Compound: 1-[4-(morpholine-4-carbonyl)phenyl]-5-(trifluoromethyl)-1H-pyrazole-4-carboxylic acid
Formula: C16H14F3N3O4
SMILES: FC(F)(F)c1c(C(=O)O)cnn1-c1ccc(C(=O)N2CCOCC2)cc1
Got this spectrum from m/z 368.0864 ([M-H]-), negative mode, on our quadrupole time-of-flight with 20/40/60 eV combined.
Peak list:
324.0960 / 100,
205.0983 / 16,
297.0854 / 7,
92.0500 / 3,
230.0934 / 3
